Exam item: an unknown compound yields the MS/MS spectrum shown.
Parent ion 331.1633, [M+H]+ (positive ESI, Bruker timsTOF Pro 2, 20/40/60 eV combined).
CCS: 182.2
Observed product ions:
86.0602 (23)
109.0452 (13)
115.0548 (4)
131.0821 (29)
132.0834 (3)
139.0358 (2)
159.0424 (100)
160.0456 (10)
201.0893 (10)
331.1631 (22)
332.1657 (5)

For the [M+H]+ case the neutral comes to 331.1633 - 1.0073 = 330.1560 Da.
Elemental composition C16H21F3N2O2 (+1.5 ppm, RDBE 6), picked from 45 formulas within 10 ppm.
Assign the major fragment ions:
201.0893 C11H12F3+, loss of C5H10N2O2
159.0424 C8H6F3+, loss of C8H16N2O2
131.0821 C5H11N2O2+, loss of C11H11F3
109.0452 C7H6F+, loss of C9H16F2N2O2
86.0602 C4H8NO+, loss of C12H14F3NO
The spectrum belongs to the C16H21F3N2O2 compound CCCC(NC(=O)C1CNCCO1)c1cccc(C(F)(F)F)c1.
Note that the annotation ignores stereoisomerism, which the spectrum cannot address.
